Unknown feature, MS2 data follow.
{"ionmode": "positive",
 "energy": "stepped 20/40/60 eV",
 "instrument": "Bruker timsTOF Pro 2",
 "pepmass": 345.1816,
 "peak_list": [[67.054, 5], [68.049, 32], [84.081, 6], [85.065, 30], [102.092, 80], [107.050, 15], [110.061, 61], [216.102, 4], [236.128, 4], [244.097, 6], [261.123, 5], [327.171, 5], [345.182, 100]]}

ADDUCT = [M+H]+
FORMULA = C19H24N2O4
SMILES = Cc1noc(C)c1COc1ccc(CC(=O)NCC2CCCO2)cc1
